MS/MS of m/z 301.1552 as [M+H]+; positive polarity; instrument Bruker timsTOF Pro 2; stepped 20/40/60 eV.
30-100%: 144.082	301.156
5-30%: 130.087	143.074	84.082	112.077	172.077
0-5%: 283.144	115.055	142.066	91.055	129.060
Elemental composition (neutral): C17H20N2O3
In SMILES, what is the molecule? Cc1ccc2c(CC(=O)N3CCCC(C(=O)O)C3)c[nH]c2c1
